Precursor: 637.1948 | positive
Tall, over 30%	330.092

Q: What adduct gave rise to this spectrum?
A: [2M+Na]+
Q: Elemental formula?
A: C16H15F2NO3
Q: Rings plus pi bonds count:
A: 9
Q: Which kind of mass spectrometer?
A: Bruker timsTOF Pro 2
Q: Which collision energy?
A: stepped 20/40/60 eV
Q: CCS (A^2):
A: 233.9
